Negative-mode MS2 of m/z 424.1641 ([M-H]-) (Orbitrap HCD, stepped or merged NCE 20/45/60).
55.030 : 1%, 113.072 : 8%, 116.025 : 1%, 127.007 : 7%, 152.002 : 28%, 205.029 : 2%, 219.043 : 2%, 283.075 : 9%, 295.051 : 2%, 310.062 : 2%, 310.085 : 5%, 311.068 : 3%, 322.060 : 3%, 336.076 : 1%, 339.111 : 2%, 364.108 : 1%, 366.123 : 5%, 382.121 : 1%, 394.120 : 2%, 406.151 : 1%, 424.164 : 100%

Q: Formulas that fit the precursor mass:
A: C16H24ClF4N7 (-1.0 ppm), C12H28N9O4PS (-2.1 ppm), C10H27F3N9O2PS (+3.7 ppm), C21H24ClN7O (-4.0 ppm), C15H30F3NO7S (+4.4 ppm); 72 CHNOPSFCl formulas within 5 ppm
Q: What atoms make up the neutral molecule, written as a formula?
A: C21H24ClN7O
Q: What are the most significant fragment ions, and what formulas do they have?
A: 366.123 C18H17ClN7-; 127.007 C5H4ClN2-
Q: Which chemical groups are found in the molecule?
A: alcohol, pyridine, pyrimidine, aryl chloride
Q: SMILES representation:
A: CC(C)(O)CNc1ncc(-c2ccnc(Nc3ccnc(Cl)c3)n2)c(CC2CC2)n1
Q: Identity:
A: Vps34-IN-1
